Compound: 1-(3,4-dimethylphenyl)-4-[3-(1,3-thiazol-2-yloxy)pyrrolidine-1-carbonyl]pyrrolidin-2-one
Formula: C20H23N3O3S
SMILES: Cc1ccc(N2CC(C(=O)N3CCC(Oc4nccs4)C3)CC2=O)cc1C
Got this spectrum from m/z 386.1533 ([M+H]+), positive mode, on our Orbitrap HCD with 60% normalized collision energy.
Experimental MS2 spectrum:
55.0539	20
70.0647	999
91.0538	89
98.0596	25
102.0003	75
124.0752	25
134.0959	349
152.0701	55
188.1066	23
